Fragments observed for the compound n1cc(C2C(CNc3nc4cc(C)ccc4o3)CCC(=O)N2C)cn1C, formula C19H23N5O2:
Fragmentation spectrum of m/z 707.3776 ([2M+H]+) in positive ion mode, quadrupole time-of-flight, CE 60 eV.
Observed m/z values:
206.1291 22
194.1301 100
175.0879 13
163.0878 9
161.0713 21
Collision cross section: 273.5
